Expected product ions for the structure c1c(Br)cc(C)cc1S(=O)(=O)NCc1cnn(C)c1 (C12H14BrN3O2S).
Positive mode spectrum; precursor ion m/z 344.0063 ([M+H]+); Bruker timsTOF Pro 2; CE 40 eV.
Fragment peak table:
[83.060,19] <C4H7N2+>;[90.047,4] <C7H6+>;[95.060,100] <C5H7N2+>;[96.056,7] <C4H6N3+>
[110.072,12] <C5H8N3+>;[168.965,30] <C7H6Br+>;[234.926,3]
Collision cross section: 175.3
